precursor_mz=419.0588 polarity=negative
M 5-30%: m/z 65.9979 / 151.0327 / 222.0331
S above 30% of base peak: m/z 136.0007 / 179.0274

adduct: [M-H]-
formula: C18H17ClN4O4S
smiles: COc1ccc(Cl)cc1NC(=O)CSc1ccnc2c1c(=O)n(C)c(=O)n2C
instrument: Orbitrap ID-X
collision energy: 60% (normalized)
